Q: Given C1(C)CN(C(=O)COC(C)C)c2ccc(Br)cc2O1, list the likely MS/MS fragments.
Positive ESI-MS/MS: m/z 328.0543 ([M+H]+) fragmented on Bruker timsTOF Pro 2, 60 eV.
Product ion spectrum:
strong (>30%): 149.0840 [C9H11NO+] 146.0607 [C9H8NO+] 120.0451
medium (5-30%): 197.9558 [C7H5BrNO+] 186.9630 [C6H6BrNO+] 185.9554 [C6H5BrNO+] 160.0764 [C10H10NO+] 157.9608 [C5H5BrN+] 148.0770 [C9H10NO+] 134.0608 132.0455 118.0658 [C8H8N+] 108.0452 [C6H6NO+]
Ion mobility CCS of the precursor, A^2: 168.8
